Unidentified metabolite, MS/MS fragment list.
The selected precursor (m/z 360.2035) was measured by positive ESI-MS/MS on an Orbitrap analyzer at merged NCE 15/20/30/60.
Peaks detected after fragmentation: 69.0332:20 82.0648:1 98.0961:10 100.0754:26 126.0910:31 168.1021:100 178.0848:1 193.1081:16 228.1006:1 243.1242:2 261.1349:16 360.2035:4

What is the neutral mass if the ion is [M+H]+? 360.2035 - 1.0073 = 359.1962 Da.
With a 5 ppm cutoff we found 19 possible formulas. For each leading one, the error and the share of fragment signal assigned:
C18H25N5O3 +1.3 ppm, 100%
C18H33NO2S2 +2.7 ppm, 100%
C12H26N9O2P +4.2 ppm, 100%
Candidate C18H25N5O3 preferred (+1.3 ppm, RDBE 9); candidates such as C18H33NO2S2 achieve the same coverage only with more heteroatom kinds.
Product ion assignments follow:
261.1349 C13H17N4O2+, loss of C5H9NO
193.1081 C9H13N4O+, loss of C9H13NO2
168.1021 C9H14NO2+, loss of C9H12N4O
126.0910 C7H12NO+, loss of C11H14N4O2
100.0754 C5H10NO+, loss of C13H16N4O2
98.0961 C6H12N+, loss of C12H14N4O3
69.0332 C4H5O+, loss of C14H21N5O2
So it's n1(C)nc(NC(=O)CC(C)N2CCCCC2=O)c2c(=O)n(C)c(C)cc21, which fits C18H25N5O3.
Note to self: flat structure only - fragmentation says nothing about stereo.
